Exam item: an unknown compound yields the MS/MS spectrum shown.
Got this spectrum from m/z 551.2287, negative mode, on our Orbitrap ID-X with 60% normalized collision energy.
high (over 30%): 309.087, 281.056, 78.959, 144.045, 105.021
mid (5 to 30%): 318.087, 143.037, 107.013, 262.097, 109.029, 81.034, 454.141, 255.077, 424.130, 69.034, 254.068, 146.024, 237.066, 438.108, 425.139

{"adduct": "[M-H]-", "formula": "C32H32N4O5", "smiles": "Cc1ccc(NC(=O)c2ccc3c(c2)OCCO3)cc1NC(=O)c1ccc2nc(OCCN3CCCC3)ccc2c1"}
